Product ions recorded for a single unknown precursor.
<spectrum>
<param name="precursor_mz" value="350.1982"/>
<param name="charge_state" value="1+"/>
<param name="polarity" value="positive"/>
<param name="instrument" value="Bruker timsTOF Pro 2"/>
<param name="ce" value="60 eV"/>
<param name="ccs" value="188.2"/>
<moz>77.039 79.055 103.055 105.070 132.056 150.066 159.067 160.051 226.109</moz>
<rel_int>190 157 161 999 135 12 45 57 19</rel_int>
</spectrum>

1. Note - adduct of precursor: [M+H]+
2. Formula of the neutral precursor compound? C20H23N5O
3. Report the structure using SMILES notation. Cc1cccc(CN2CCC(NC(=O)c3ccnc4c3ncn4C)C2)c1
4. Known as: 3-methyl-N-{1-[(3-methylphenyl)methyl]pyrrolidin-3-yl}-3H-imidazo[4,5-b]pyridine-7-carboxamide
